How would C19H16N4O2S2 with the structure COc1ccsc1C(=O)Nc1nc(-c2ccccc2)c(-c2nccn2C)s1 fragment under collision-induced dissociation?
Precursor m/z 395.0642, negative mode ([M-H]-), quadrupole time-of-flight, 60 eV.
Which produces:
large: 97.9837. medium: 82.9984, 113.0078, 181.0095, 207.0767, 253.0540, 254.0614. small: 113.0049, 133.0106, 207.0711, 212.0437, 214.0519, 253.0509, 254.0661, 254.0739.
CCS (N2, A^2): 198.4
